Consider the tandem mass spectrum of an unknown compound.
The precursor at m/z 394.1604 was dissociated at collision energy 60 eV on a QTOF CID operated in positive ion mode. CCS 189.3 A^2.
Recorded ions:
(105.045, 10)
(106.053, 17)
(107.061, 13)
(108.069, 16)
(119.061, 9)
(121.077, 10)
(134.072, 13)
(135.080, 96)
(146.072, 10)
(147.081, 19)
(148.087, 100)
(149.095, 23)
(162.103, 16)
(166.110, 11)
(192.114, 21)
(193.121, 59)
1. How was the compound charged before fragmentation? [M+H]+
2. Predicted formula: C19H24FN3O3S
3. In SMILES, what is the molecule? Cc1nc(N2CCOCC2)ccc1NC(C)c1ccc(S(C)(=O)=O)c(F)c1
